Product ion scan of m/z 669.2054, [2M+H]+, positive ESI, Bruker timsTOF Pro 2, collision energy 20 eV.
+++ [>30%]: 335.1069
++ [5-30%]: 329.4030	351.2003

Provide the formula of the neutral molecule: C16H18N2O4S
Formula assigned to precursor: C32H37N4O8S2+
Determine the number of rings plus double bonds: 9
